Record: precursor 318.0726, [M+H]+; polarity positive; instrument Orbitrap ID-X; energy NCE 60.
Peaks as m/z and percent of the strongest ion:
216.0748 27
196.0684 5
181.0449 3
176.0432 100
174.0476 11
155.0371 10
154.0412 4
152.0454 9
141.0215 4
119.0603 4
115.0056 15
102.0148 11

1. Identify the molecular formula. C12H11ClF3N5
2. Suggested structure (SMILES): FC(F)(F)c1cc(N2CC(Cn3cc(Cl)cn3)C2)ncn1
3. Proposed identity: 4-{3-[(4-chloro-1H-pyrazol-1-yl)methyl]azetidin-1-yl}-6-(trifluoromethyl)pyrimidine
